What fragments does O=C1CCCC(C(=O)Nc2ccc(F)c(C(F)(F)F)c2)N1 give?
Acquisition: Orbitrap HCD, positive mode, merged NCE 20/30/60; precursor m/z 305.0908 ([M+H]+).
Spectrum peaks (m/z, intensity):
- picco 55.0176 int. 44
- picco 55.0540 int. 3
- picco 70.0648 int. 15
- picco 98.0596 int. 100
- picco 305.0910 int. 14
